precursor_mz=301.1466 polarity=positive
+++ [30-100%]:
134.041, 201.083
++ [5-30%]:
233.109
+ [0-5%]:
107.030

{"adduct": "[M+H]+", "candidate_formulas": "C13H18F2N4O2 (-1.5 ppm), C16H17FN4O (+2.3 ppm), C11H24O9 (-9.0 ppm); 33 CHNOPSFCl formulas within 10 ppm", "formula": "C16H17FN4O", "precursor_ion": "C16H18FN4O+", "fragments": "233.109 C13H14FN2O+, 201.083 C12H10FN2+, 134.041 C8H5FN+", "smiles": "c1(C2CC(OC)CN2Cc2cccc(C#N)c2F)ncc[nH]1", "instrument": "Bruker timsTOF Pro 2", "collision_energy": "40 eV", "ccs": "169.3"}
